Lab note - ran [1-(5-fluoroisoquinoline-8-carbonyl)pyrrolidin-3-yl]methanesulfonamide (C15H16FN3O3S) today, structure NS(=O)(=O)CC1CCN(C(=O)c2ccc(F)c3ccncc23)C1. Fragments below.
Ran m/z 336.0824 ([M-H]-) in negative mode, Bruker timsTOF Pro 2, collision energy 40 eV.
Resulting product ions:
- Abundant (>30%): 79.982 [H2NO2S-] 146.041 [C9H5FN-]
- Less abundant (5-30%): 63.963 [O2S-] 78.974 [HNO2S-] 134.028 [C4H8NO2S-]
- Low abundance (<5%): 61.971 [NOS-] 64.971 [HO2S-] 91.981 [CH2NO2S-] 189.048 [C10H6FN2O-] 201.047 [C11H6FN2O-]
